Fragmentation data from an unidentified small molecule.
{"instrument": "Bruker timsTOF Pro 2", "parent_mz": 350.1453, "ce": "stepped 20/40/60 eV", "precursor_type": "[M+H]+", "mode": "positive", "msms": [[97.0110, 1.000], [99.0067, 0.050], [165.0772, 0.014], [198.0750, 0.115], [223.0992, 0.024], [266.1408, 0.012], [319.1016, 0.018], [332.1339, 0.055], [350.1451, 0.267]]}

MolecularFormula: C16H20FN5OS. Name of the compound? 3-amino-N-{[(2S,4S)-4-fluoro-1-[(thiophen-2-yl)methyl]pyrrolidin-2-yl]methyl}-N-methylpyrazine-2-carboxamide. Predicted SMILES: c1(CN2CC(F)CC2CN(C)C(=O)c2nccnc2N)cccs1.
